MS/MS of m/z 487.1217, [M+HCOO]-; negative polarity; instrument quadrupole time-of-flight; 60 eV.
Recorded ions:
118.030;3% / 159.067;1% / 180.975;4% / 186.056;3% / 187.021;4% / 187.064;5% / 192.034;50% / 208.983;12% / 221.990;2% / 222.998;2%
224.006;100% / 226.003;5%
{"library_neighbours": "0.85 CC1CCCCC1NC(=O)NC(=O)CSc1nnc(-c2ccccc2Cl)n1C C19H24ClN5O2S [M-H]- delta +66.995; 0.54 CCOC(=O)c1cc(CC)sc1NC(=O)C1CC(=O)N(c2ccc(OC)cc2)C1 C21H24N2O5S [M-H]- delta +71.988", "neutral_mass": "442.1230", "formula": "C22H23ClN4O2S", "groups": "amide, methoxy, thioether, benzene ring, aryl chloride", "smiles": "COc1ccc(C(NC(=O)CSc2nnc(-c3ccc(Cl)cc3)n2C)C2CC2)cc1"}
